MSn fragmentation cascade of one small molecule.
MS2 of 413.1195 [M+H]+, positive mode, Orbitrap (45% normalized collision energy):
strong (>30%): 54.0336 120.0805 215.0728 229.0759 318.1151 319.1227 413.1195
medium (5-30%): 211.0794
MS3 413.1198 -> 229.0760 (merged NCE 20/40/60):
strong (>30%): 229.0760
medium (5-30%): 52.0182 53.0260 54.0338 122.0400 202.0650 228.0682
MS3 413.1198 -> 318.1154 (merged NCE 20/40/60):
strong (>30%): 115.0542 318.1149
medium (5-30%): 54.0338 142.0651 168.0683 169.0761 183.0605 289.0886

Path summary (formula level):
C19H18FN6O2S+ -(CH5NO2S)-> C18H13FN5+
- Identify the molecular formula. C19H17FN6O2S
- What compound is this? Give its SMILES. CNS(=O)(=O)c1ccc(CNc2ccc3nnc(-c4ccccc4F)n3n2)cc1
